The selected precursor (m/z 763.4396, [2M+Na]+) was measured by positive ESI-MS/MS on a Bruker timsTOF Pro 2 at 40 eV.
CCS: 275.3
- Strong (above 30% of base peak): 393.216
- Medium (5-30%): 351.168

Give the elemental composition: C22H30N2O3. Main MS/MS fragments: 393.216 C22H30N2NaO3+, 351.168 C19H24N2NaO3+. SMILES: CC(C)Oc1ncccc1OCC(=O)Nc1c(C(C)C)cccc1C(C)C.
